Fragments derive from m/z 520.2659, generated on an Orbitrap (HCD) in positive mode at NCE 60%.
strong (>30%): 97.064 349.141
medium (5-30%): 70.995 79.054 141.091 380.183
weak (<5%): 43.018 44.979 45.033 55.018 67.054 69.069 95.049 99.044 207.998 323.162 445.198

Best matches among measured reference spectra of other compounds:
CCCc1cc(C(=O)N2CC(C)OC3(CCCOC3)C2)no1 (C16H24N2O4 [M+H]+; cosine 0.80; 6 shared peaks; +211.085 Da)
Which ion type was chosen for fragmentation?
[M+H]+
Possible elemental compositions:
C30H37F4NS (+0.7 ppm), C27H33N7O4 (-1.5 ppm), C29H42ClNO3S (+2.4 ppm); 108 CHNOPSFCl formulas within 5 ppm
Determine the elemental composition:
C27H33N7O4
What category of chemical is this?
N-phenylureas
Structure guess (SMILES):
CNC(=O)Nc1ccc(-c2nc(N3CC4CCC(C3)O4)c3cnn(C4CCC5(CC4)OCCO5)c3n2)cc1
